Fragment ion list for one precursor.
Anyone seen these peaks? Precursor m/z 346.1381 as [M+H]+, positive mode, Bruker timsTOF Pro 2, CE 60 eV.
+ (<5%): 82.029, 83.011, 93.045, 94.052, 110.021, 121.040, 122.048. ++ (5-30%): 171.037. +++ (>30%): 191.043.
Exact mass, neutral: 345.1300
Deduce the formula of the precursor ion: C15H19F3N3O3+
Major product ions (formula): 191.043 C7H6F3N2O+, 171.037 C7H5F2N2O+, 122.048 C6H6N2O+, 94.052 C5H6N2+, 82.029 C4H4NO+
Fragment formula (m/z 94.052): C5H6N2+
If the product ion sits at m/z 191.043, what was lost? C8H13NO2
What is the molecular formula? C15H18F3N3O3
Rings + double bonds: 7
Groups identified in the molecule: carboxylic acid, amide, piperidine, pyrazole, trifluoromethyl
Please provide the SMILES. Cc1nn(CC(F)(F)F)cc1C(=O)N1CCC2(CC1)CC2C(=O)O
Compound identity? 6-[3-methyl-1-(2,2,2-trifluoroethyl)-1H-pyrazole-4-carbonyl]-6-azaspiro[2.5]octane-1-carboxylic acid
